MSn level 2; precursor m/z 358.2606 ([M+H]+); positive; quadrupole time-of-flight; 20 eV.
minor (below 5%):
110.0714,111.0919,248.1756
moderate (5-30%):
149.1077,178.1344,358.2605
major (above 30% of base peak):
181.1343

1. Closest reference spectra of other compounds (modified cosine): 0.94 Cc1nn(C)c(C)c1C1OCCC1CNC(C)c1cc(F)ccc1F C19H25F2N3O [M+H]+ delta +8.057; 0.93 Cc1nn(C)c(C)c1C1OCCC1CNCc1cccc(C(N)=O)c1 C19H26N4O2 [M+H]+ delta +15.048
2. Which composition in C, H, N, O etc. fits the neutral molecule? C20H31N5O
3. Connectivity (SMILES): Cn1nc(C)c(C2OCCC2CNCc2ccnn2C2CCCC2)c1C
